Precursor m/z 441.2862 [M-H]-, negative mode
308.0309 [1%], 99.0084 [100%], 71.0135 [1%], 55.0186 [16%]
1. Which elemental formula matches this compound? C24H42O7
2. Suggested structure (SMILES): CC(CCOC(=O)CCC(=O)O)CCC1(C)C(C)CCC2(C)C1CC(O)C(O)C2(C)O
3. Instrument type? Orbitrap ID-X
4. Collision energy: 60% (normalized)
